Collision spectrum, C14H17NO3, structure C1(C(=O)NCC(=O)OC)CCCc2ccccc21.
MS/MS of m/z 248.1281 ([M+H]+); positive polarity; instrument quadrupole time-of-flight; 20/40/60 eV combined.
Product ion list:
90.0551  7 C3H8NO2+; 91.0546  45 C7H7+; 115.0543  6 C9H7+; 116.0619  9 C9H8+; 128.0628  2 C10H8+; 129.0703  6 C10H9+; 131.0859  100 C10H11+
Ion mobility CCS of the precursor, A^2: 155.1
